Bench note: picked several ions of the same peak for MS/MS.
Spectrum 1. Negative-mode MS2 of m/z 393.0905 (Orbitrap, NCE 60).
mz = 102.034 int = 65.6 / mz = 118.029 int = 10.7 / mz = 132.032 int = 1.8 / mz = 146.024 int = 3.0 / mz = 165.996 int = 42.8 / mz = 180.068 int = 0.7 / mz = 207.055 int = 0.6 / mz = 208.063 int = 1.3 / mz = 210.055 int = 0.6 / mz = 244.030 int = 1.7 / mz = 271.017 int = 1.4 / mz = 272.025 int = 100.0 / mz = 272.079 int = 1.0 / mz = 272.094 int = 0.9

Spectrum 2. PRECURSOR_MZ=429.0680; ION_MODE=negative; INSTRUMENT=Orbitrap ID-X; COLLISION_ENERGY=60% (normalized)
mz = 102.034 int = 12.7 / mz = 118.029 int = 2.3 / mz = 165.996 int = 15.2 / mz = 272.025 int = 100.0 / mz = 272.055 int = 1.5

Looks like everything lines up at 394.0978 from 393.0905 as [M-H]-; 394.0986 from 429.0680 as [M+Cl]- neutral.
Formula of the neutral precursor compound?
C21H18N2O4S
Base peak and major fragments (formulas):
from the [M+Cl]- precursor, 102.034 C7H4N-
Molecular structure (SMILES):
c1cccc2c1S(=O)(=O)N=C2N(Cc1ccc(OC)cc1)c1ccc(O)cc1
